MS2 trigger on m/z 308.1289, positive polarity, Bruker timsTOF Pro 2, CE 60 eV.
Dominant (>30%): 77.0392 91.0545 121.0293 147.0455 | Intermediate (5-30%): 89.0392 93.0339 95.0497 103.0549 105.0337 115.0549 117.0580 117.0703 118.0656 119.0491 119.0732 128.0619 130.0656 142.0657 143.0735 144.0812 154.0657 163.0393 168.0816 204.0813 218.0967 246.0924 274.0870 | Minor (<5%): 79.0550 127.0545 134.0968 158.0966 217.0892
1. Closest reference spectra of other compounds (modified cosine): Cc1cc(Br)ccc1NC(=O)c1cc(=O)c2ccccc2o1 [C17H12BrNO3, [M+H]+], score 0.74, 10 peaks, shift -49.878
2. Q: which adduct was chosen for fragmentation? [M+H]+
3. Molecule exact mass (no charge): 307.1208
4. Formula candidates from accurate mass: C13H23Cl2N3O (-0.6 ppm), C19H17NO3 (+2.5 ppm), C9H15F2N7O3 (+3.8 ppm), C13H19F2NO5 (-4.9 ppm), C13H22ClNO5 (+9.7 ppm); 36 CHNOPSFCl formulas within 10 ppm
5. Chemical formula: C19H17NO3
6. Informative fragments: 91.0545 = benzyl/tropylium; 77.0392 = phenyl
7. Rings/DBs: 12
8. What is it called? N-(2-ethyl-6-methylphenyl)-4-oxo-4H-chromene-2-carboxamide
9. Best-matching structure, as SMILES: CCc1cccc(C)c1NC(=O)c1cc(=O)c2ccccc2o1
